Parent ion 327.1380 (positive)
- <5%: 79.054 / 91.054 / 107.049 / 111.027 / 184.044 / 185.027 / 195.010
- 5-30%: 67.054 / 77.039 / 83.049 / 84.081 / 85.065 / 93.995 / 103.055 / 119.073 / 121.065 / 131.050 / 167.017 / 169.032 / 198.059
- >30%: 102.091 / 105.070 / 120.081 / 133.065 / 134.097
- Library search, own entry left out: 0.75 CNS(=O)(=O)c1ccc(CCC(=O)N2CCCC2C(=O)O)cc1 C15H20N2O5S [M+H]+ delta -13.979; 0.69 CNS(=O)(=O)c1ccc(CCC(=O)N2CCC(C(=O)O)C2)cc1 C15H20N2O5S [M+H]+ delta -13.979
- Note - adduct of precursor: [M+H]+
- What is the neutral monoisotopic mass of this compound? 326.1300
- Formula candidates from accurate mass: C15H22N2O4S (+2.1 ppm), C10H20ClF5N4 (+3.2 ppm), C14H27ClO4S (-3.5 ppm), C7H18F4N6O4 (-5.6 ppm), C12H18N6O5 (-9.6 ppm); 53 CHNOPSFCl formulas within 10 ppm
- MolecularFormula: C15H22N2O4S
- Main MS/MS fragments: 134.097 C9H12N+, 133.065 C9H9O+, 120.081 C8H10N+
- Annotated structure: CNS(=O)(=O)c1ccc(CCC(=O)NCC2CCOC2)cc1
- Which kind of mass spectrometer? Bruker timsTOF Pro 2
- Collision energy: 40 eV
- Collision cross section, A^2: 170.0
